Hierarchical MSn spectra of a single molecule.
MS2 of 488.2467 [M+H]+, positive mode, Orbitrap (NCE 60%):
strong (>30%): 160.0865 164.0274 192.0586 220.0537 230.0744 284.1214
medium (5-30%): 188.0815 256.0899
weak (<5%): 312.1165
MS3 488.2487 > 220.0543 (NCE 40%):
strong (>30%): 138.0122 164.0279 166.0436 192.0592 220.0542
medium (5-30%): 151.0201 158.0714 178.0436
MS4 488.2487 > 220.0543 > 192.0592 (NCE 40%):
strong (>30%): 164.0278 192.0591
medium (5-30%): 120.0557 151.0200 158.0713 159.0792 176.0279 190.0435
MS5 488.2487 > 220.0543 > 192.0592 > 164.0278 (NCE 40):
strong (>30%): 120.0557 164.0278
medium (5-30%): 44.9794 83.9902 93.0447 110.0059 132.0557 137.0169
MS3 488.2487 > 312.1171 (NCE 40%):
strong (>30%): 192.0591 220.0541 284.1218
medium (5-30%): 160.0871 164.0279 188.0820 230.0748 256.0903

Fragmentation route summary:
C28H34N5OS+ -(C18H24N2)-> C10H10N3OS+ -(CO)-> C9H10N3S+ -(C2H4)-> C7H6N3S+
C28H34N5OS+ -(C11H16N2)-> C17H18N3OS+
Which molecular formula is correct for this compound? C28H33N5OS
Chemical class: Organoheterocyclic compounds > Diazinanes > Piperazines
Best-matching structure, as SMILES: Cc1ccc(Sc2nccnc2N2CCCC(C(=O)N3CCN(c4cccc(C)c4)CC3)C2)cc1
Name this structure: 2-{3-[4-(3-METHYLPHENYL)PIPERAZINE-1-CARBONYL]PIPERIDIN-1-YL}-3-[(4-METHYLPHENYL)SULFANYL]PYRAZINE
